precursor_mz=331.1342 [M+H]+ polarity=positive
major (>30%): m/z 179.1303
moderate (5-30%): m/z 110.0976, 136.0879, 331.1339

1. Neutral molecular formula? C15H18N6OS
2. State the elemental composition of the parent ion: C15H19N6OS+
3. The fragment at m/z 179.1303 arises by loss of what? C6H4N2OS
4. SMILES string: c1ncn(CC2CCCN(Cc3nc(-c4ccsc4)no3)C2)n1
5. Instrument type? Bruker timsTOF Pro 2
6. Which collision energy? stepped 20/40/60 eV
7. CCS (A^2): 177.0
